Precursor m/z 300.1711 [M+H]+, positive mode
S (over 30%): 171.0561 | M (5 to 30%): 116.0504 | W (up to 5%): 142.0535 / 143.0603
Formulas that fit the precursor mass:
C17H21N3O2 (+1.5 ppm), C9H25N5O4S (+3.7 ppm), C12H22ClN7 (+4.4 ppm), C10H26FN5S2 (+8.2 ppm); 23 CHNOPSFCl formulas within 10 ppm
MolecularFormula:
C17H21N3O2
Functional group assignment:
amide, alcohol, benzene ring, piperidine, pyrazole
Canonical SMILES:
CC1CC(CO)CCN1C(=O)c1ccn(-c2ccccc2)n1
Any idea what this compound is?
[(2S,4S)-2-methyl-1-(1-phenyl-1H-pyrazole-3-carbonyl)piperidin-4-yl]methanol
Which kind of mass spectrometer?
Bruker timsTOF Pro 2
Collision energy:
40 eV
Collision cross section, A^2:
246.3
